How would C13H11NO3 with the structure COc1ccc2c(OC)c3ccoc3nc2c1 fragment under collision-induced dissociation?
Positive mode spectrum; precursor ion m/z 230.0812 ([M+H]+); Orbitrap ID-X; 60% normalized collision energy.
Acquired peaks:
over 30%	159.0678,215.0578 [C12H9NO3+]
5 to 30%	129.0573,130.0652,144.0444,157.0522 [C10H7NO+],158.0600 [C10H8NO+],172.0394 [C10H6NO2+],186.0550 [C11H8NO2+],187.0628 [C11H9NO2+],200.0343 [C11H6NO3+],230.0814 [C13H12NO3+]
